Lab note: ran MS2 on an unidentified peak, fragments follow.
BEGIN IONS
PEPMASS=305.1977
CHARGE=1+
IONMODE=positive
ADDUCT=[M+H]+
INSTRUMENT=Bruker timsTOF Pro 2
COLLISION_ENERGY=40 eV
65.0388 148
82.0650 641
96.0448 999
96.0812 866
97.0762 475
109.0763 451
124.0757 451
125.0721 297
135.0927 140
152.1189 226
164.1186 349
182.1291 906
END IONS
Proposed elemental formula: C16H24N4O2. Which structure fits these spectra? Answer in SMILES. c1(CC)noc(C)c1CNC1CCOC1c1cnn(C)c1C.
